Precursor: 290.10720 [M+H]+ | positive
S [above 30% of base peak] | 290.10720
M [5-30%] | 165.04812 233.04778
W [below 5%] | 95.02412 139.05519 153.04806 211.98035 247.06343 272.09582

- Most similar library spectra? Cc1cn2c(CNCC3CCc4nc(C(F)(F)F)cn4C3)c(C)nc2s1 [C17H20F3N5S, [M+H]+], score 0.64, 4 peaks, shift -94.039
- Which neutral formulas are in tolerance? C13H15N5OS (+0.7 ppm), C8H18F2N3O4P (-1.3 ppm), C9H20FNO6S (+1.3 ppm); 16 CHNOPSFCl formulas within 5 ppm
- Predicted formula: C13H15N5OS
- If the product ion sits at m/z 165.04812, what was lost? C5H7N3O
- Write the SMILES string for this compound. Cc1cn2c(CN(C)C(=O)c3cn[nH]c3)c(C)nc2s1
- Instrument: Orbitrap ID-X
- CE: 20% (normalized)
